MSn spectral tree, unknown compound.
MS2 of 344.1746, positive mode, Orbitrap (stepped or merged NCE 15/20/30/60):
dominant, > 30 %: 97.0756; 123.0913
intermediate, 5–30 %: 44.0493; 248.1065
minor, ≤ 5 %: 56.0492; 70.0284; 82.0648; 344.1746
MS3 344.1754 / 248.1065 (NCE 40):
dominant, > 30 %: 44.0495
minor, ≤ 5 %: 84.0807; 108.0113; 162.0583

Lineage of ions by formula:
C14H26N5O3S+, minus C5H8N2 gives C9H18N3O3S+
Question: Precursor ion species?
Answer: [M+H]+
Question: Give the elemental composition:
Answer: C14H25N5O3S
Question: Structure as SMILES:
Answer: Cc1c(C(C)NC(=O)NC2CCN(S(C)(=O)=O)CC2)cnn1C
